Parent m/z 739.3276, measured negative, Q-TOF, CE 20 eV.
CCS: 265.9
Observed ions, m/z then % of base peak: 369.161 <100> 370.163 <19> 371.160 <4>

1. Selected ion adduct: [2M-H]-
2. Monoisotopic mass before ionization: 370.1675
3. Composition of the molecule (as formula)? C16H26N4O4S
4. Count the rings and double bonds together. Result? 6
